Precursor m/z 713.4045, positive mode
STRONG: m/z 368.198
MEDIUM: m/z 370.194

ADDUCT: [2M+Na]+
FORMULA: C16H31N3O3S
INSTRUMENT: Bruker timsTOF Pro 2
COLLISION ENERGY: 60 eV
CCS: 261.0
